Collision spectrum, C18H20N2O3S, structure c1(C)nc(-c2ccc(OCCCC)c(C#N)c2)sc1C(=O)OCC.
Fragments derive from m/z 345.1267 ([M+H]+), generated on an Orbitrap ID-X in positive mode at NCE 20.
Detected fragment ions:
**Big peaks (> 30 %)** 345.1259 [C18H21N2O3S+] 289.0641 [C14H13N2O3S+]
**Mid-size peaks (5–30 %)** 261.0326 [C12H9N2O3S+] 209.0470
**Small peaks (≤ 5 %)** 317.0958 [C16H17N2O3S+] 237.0423
